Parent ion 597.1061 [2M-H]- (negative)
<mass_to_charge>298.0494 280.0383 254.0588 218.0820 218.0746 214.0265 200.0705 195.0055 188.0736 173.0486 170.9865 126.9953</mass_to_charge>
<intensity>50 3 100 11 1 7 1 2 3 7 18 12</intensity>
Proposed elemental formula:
C13H14ClNO5
Which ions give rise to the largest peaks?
298.0494 C13H13ClNO5-, 254.0588 C12H13ClNO3-, 218.0820 C12H12NO3-, 214.0265 C9H9ClNO3-, 126.9953 C6H4ClO-
Inferred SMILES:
O=C(O)CC1CN(C(=O)c2cc(O)ccc2Cl)CCO1
Any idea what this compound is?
2-[4-(2-chloro-5-hydroxybenzoyl)morpholin-2-yl]acetic acid
MS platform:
Bruker timsTOF Pro 2
Collision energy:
60 eV
CCS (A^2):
223.6
